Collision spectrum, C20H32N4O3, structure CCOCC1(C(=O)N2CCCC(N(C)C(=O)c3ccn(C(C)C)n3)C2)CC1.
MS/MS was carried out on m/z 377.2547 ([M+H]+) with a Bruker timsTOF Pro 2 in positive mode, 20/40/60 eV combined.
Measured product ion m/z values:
81.034 51 C5H5O+
83.049 277 C5H7O+
95.024 267 C4H3N2O+
137.072 213 C7H9N2O+
164.108 120 C10H14NO+
210.150 68 C12H20NO2+
331.213 125 C18H27N4O2+
377.255 999 C20H33N4O3+
Collision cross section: 191.8
